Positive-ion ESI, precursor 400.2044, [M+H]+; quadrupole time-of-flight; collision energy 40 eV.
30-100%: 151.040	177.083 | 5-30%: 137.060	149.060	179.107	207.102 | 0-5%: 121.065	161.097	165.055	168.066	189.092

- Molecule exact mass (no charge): 399.1958
- Give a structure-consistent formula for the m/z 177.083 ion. C10H10FN2+
- Precursor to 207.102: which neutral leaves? C10H12FN3
- Molecular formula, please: C22H26FN3O3
- Resolved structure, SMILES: C(C)(C)COc1cc(OC)ccc1C(=O)NCCc1nc2cc(F)ccc2n1C
